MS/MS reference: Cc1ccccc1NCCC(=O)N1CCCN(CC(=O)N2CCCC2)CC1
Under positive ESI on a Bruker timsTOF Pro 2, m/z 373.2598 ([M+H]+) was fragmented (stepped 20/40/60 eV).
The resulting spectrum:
373.2601 / 100 "C21H33N4O2+" | 266.1864 / 22 "C14H24N3O2+" |
254.1867 / 20 "C13H24N3O2+" | 212.1763 / 15 "C11H22N3O+" |
167.1186 / 10 "C9H15N2O+" | 160.0764 / 36 "C10H10NO+" |
155.1185 / 25 "C8H15N2O+" | 124.0761 / 10 "C7H10NO+" |
120.0813 / 29 "C8H10N+" | 115.1235 / 34 "C6H15N2+" |
113.1078 / 19 "C6H13N2+" | 112.0761 / 33 "C6H10NO+" |
100.0759 / 10 "C5H10NO+" | 91.0544 / 5 "C7H7+" |
87.0920 / 2 "C4H11N2+" | 84.0809 / 3 "C5H10N+" |
72.0810 / 2 "C4H10N+" | 70.0653 / 3 "C4H8N+"
Collision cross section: 188.8
